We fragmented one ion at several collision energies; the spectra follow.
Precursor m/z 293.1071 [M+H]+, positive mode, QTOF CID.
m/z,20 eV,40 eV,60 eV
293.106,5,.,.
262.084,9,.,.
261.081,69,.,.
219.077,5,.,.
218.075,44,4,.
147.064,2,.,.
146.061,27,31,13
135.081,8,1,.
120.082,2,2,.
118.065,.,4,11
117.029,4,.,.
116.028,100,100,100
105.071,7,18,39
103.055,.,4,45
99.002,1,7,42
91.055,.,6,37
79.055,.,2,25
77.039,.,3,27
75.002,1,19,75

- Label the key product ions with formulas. 261.081 C12H13N4OS+, 146.061 C9H8NO+, 118.065 C8H8N+, 116.028 C3H6N3S+, 105.071 C8H9+, 103.055 C8H7+, 99.002 C3H3N2S+, 91.055 C7H7+
- Write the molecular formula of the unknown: C13H16N4O2S
- Top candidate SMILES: c1(CNC(=O)Nc2nnc(C)s2)cccc(COC)c1
